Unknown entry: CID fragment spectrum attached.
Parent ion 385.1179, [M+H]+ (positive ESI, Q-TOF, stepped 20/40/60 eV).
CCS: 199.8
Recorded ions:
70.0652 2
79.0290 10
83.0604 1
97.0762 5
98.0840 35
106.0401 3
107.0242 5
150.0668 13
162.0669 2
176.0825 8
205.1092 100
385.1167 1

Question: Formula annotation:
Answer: C18H17ClN6O2
Question: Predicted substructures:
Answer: amide; tertiary amine; benzene ring; piperazine; aryl chloride
Question: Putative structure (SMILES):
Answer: O=C(c1cnccn1)N1CCN(Cc2nc(-c3ccc(Cl)cc3)no2)CC1
